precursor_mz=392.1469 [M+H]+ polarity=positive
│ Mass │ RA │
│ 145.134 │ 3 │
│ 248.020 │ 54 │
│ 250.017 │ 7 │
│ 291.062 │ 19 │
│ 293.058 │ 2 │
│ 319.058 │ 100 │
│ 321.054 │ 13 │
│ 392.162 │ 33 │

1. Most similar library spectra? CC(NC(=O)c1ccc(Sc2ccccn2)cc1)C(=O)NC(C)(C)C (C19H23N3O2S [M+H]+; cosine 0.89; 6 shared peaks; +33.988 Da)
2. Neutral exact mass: 391.1388
3. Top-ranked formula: C19H25N3O2S2
4. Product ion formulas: 319.058 C15H15N2O2S2+, 291.062 C14H15N2OS2+, 248.020 C12H10NOS2+
5. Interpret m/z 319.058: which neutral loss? C4H11N
6. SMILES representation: CN(CC(=O)NC(C)(C)C)C(=O)c1c(-n2cccc2)sc2c1CCSC2
7. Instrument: Bruker timsTOF Pro 2
8. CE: 20 eV
9. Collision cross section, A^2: 196.3
